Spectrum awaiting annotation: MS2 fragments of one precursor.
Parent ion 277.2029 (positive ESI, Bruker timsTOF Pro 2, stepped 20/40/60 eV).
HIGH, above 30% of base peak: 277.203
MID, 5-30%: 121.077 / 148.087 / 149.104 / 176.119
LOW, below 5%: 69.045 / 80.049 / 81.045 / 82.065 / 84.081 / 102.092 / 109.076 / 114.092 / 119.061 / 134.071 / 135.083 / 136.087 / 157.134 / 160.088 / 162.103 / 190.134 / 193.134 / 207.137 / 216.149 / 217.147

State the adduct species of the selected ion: [M+H]+. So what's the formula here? C15H24N4O. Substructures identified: alcohol, tertiary amine, aniline nitrogen, piperazine, pyrimidine. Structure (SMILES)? CC1CN(c2ccnc(C3CC3)n2)CC(C)N1CCO.
